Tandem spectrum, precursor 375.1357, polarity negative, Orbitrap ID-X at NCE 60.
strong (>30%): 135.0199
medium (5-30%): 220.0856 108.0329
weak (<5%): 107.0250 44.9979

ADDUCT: [M+HCOO]-
NEUTRAL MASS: 330.1380
FORMULA: C18H19FN2O3
GROUPS: amide, benzene ring, pyridine, aryl fluoride
SMILES: O=C(Nc1ccc(=O)n(Cc2cccc(F)c2)c1)C1CCCOC1
